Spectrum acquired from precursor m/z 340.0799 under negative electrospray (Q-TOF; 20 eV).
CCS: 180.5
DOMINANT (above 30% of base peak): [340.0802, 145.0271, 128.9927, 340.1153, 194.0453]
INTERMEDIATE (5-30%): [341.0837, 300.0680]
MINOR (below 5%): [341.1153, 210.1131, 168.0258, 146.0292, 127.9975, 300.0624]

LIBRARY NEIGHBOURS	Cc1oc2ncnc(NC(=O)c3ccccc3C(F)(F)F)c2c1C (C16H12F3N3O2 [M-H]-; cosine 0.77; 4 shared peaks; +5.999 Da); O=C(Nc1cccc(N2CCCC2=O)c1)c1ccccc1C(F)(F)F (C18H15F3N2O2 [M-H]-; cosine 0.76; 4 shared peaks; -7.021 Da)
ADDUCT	[M-H]-
FORMULA	C16H14F3NO4
SMILES	CCOC(=O)c1ccc(CNC(=O)c2ccccc2C(F)(F)F)o1
NAME	ethyl 5-({[2-(trifluoromethyl)phenyl]formamido}methyl)furan-2-carboxylate
